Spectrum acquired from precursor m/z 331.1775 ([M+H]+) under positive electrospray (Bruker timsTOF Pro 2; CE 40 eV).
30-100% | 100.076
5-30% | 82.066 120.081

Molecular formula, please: C17H22N4O3
Structure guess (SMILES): O=C(NCCCc1ccccn1)c1coc(CN2CCC(O)C2)n1
